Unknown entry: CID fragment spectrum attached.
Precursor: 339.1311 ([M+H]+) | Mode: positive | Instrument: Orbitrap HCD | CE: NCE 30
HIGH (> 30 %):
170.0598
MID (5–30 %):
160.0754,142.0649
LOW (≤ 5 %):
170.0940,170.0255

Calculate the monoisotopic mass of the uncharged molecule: 338.1242. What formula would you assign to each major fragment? 170.0598 C11H8NO+; 142.0649 C10H8N+. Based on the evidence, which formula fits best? C17H17F3N2O2. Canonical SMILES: O=C(Cc1cccc2cccnc12)N1CCC(O)(C(F)(F)F)CC1.
